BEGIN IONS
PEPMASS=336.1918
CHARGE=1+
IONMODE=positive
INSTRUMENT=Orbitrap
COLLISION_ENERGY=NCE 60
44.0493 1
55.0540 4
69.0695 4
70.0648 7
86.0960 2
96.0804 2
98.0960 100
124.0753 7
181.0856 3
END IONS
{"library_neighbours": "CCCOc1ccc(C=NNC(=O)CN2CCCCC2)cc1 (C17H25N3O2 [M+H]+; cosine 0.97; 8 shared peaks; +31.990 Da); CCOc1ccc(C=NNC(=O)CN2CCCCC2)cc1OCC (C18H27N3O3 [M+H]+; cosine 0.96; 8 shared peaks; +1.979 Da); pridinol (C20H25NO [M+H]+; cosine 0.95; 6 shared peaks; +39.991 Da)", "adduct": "[M+H]+", "neutral_mass": "335.1845", "candidate_formulas": "C17H25N3O4 (+0.1 ppm), C15H27F2N3OS (+0.7 ppm), C10H25N9O2S (-2.0 ppm), C18H26FN3S (+4.1 ppm), C20H24F3N (-4.7 ppm); 14 CHNOPSFCl formulas within 5 ppm", "formula": "C17H25N3O4", "fragments": "124.0753 C7H10NO+, 98.0960 C6H12N+, 70.0648 C4H8N+, 69.0695 C5H9+, 55.0540 C4H7+", "smiles": "O(C)c1cc(C=NNC(=O)CN2CCCCC2)cc(OC)c1OC"}
